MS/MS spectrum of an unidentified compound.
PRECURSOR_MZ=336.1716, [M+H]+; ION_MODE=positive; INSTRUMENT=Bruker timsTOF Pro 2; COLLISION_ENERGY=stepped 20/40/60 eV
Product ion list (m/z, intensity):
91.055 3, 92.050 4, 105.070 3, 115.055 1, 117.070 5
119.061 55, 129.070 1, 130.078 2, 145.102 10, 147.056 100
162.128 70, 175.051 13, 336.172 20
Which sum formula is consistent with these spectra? C20H21N3O2. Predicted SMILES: CCC1Cc2ccccc2CN1C(=O)Cn1c(=O)[nH]c2ccccc21.
